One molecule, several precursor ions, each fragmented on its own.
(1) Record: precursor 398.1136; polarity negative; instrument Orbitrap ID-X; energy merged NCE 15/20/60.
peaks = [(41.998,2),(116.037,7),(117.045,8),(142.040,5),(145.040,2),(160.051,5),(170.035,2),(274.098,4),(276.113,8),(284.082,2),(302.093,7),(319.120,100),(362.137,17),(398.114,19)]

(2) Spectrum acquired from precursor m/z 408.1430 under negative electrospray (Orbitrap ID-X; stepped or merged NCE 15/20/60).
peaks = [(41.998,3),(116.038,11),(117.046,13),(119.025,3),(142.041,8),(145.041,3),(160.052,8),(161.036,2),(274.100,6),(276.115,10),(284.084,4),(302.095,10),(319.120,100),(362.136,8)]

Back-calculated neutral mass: 363.1442 from 398.1136 as [M+Cl]-; 363.1448 from 408.1430 as [M+HCOO]-.
formula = C18H17N7O2
fragments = from the [M+HCOO]- precursor, 362.136 C18H16N7O2-, 145.041 C8H5N2O-, 41.998 CNO-
smiles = NC(=O)C1Cc2ccccc2CN1C(=O)c1cccc(-n2nnnc2N)c1
